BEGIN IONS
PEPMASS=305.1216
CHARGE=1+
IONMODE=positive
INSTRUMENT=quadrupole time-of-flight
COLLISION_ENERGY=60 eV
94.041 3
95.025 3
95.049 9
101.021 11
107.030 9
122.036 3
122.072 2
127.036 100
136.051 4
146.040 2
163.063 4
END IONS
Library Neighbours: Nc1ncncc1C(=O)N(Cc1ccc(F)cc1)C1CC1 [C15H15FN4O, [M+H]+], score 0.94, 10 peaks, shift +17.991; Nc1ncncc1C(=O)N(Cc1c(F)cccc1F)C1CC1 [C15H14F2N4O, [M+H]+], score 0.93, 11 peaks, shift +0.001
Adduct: [M+H]+
Formula: C15H14F2N4O
Fragments: 163.063 C7H7N4O+; 136.051 C6H6N3O+; 127.036 C7H5F2+
Smiles: Nc1ncncc1C(=O)N(Cc1ccc(F)cc1F)C1CC1
